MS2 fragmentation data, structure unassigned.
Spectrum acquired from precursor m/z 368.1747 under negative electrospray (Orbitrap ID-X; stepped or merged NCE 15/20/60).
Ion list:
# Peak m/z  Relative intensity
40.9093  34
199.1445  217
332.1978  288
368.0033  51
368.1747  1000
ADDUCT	[M+Cl]-
FORMULA	C18H27N3O3
SMILES	COCC(C)NC(=O)C1CCCN(C(=O)Nc2cccc(C)c2)C1
